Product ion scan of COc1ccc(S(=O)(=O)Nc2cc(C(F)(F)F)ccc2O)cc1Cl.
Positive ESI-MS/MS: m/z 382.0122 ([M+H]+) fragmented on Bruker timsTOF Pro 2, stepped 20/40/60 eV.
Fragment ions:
intense [over 30%]: 77.0384 [C6H5+], 141.0106 [C7H6ClO+], 157.0054, 204.9723 [C7H6ClO3S+]
moderate [5 to 30%]: 110.9998 [C6H4Cl+], 125.9869, 177.0401
